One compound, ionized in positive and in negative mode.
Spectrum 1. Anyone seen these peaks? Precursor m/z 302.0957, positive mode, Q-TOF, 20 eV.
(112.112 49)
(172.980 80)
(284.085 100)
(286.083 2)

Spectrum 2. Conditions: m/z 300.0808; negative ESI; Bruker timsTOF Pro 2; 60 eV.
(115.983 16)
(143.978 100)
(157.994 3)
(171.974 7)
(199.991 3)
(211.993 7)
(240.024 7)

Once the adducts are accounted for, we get 301.0884 from 302.0957 as [M+H]+; 301.0881 from 300.0808 as [M-H]-.
formula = C14H17ClFNO3
fragments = from the [M-H]- precursor, 240.024 C11H8ClFNO2-, 211.993 C9H4ClFNO2-, 171.974 C7H2ClFO2-, 143.978 C6H2ClFO-, 115.983 C5H2ClF-
smiles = CC(C)(O)C1CCCN1C(=O)c1cc(F)c(O)c(Cl)c1
